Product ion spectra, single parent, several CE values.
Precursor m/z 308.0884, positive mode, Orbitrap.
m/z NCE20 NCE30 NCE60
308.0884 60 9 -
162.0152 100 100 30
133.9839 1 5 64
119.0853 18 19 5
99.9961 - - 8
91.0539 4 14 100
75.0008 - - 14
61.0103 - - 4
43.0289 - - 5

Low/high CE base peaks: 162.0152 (C4H8N3S2+) / 91.0539 (C7H7+).
ADDUCT: [M+H]+
FORMULA: C14H17N3OS2
SMILES: CCSc1nnc(NC(=O)C(CC)c2ccccc2)s1
NAME: N-[5-(ethylsulfanyl)-1,3,4-thiadiazol-2-yl]-2-phenylbutanamide
